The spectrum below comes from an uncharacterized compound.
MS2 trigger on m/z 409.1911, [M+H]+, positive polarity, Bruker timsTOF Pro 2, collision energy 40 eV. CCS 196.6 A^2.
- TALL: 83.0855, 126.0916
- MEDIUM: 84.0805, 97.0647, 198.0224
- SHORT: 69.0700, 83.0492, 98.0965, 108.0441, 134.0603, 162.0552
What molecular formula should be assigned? C19H28N4O4S. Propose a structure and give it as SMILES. CC(=O)Nc1ccc(S(=O)(=O)N2CCN(C(=O)N3CCC(C)CC3)CC2)cc1. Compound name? N-(4-{[4-(4-methylpiperidine-1-carbonyl)piperazin-1-yl]sulfonyl}phenyl)acetamide.
